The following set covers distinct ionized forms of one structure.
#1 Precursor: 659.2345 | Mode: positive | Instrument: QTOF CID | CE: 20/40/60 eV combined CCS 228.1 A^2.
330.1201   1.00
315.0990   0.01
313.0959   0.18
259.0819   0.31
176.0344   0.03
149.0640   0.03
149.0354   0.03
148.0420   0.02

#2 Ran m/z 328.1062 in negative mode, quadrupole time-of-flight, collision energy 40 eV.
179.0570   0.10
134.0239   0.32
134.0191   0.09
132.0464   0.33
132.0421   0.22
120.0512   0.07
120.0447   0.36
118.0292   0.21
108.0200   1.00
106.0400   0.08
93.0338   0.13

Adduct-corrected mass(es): 329.1136 from 659.2345 as [2M+H]+, 329.1135 from 328.1062 as [M-H]-.
1. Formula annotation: C15H15N5O4
2. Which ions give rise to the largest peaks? from the [2M+H]+ precursor, 330.1201 C15H16N5O4+
3. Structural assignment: NC(=O)CCn1ccc(NC(=O)Cn2c(=O)oc3ccccc32)n1
